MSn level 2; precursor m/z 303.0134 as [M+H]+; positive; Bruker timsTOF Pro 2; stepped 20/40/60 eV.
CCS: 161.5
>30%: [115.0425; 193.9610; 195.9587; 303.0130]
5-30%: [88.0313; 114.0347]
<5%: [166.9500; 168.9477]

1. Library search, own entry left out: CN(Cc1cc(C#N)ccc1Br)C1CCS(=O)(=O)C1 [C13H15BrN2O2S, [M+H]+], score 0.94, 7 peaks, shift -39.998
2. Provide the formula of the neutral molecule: C14H11BrN2O
3. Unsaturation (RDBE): 10
4. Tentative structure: Cc1ccn(Cc2ccc(C#N)cc2Br)c(=O)c1
